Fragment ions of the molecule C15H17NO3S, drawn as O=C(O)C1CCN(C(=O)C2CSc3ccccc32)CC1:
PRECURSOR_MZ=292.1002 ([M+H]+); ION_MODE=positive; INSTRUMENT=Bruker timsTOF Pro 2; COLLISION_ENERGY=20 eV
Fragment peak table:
292.100 100 C15H18NO3S+
135.027 61 C8H7S+
130.087 53 C6H12NO2+
112.076 8 C6H10NO+
Ion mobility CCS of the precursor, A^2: 163.9
